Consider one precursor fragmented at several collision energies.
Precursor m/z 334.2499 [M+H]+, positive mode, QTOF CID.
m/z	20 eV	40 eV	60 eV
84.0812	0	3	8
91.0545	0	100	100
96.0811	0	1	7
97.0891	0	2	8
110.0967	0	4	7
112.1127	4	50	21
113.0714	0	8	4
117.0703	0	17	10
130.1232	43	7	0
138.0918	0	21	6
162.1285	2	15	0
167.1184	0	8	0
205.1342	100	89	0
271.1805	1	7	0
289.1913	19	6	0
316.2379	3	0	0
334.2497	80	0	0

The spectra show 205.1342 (C12H17N2O+) as the strongest signal at low energy, with 91.0545 (C7H7+) taking its place at high energy.
- Candidate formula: C19H31N3O2
- Deduced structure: CN(C)C(CNC(=O)N1CCCC1C(C)(C)O)Cc1ccccc1
